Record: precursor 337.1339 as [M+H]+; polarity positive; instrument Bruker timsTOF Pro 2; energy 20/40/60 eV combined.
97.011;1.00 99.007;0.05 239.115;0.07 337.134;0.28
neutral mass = 336.1256
candidate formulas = C23H16N2O (+1.1 ppm), C15H20N4O3S (+3.0 ppm), C10H21ClN8OS (+5.6 ppm), C15H17FN4O4 (+9.6 ppm); 63 CHNOPSFCl formulas within 10 ppm
formula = C15H20N4O3S
fragments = 239.115 C10H15N4O3+; 97.011 C5H5S+
smiles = C1CN(Cc2cccs2)CCCN1C(=O)CN1C(=O)CNC1=O
